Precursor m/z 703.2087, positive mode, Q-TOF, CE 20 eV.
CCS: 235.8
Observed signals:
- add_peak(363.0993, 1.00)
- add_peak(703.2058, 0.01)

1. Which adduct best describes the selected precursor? [2M+Na]+
2. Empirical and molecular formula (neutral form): C15H20N2O5S
3. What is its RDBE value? 7
